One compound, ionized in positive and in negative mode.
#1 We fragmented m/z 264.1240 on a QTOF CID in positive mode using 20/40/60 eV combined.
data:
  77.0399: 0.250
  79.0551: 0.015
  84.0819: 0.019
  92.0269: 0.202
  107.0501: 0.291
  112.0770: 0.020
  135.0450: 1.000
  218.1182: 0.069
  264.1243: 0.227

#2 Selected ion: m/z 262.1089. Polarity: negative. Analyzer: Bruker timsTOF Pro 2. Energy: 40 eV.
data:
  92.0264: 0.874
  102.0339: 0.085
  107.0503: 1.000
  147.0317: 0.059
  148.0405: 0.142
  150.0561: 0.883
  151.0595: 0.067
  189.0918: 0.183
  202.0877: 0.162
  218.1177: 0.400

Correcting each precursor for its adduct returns 263.1167 from 264.1240 as [M+H]+, 263.1162 from 262.1089 as [M-H]-.
Question: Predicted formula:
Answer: C14H17NO4
Question: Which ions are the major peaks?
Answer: from the [M-H]- precursor, 218.1177 C13H16NO2-, 189.0918 C12H13O2-, 150.0561 C8H8NO2-, 107.0503 C7H7O-, 92.0264 C6H4O-
Question: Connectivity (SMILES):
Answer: COc1cccc(C(=O)N2CCC(C)(C(=O)O)C2)c1
